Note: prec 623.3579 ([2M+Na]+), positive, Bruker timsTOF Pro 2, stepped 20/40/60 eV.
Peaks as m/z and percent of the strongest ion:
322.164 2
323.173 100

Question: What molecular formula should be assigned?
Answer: C18H24N2O2
